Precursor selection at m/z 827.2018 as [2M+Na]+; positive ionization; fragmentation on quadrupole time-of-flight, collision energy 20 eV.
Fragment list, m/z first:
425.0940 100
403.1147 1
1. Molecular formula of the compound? C18H13F3N6O2
2. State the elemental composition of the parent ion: C36H26F6N12NaO4+
